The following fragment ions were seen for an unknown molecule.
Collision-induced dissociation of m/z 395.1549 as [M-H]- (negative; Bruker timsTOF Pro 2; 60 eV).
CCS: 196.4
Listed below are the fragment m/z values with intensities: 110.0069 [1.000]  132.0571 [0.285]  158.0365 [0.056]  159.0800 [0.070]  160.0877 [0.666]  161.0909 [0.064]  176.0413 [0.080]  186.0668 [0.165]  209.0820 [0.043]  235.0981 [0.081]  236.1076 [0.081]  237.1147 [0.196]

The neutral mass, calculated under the [M-H]- assumption, is 395.1549 + 1.0073 = 396.1622 Da.
Taking C21H24N4O2S from the 120 candidates at 10 ppm (+0.5 ppm error, RDBE 12).
Main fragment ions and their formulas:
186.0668 C10H8N3O-, loss of C11H15NOS
160.0877 C9H10N3-, loss of C12H13NO2S
110.0069 C5H4NS-, loss of C16H19N3O2
Fragment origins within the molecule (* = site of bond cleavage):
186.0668 *C(=O)Nc1c(C#N)c2c(n1*)CCCC2
160.0877 *Nc1c(C#N)c2c(n1*)CCCC2
110.0069 *Sc1ccccn1
Identity: N-{3-cyano-1-[(oxolan-2-yl)methyl]-4,5,6,7-tetrahydro-1H-indol-2-yl}-2-(pyridin-2-ylsulfanyl)acetamide, C21H24N4O2S, structure N#Cc1c2c(n(CC3CCCO3)c1NC(=O)CSc1ccccn1)CCCC2.
A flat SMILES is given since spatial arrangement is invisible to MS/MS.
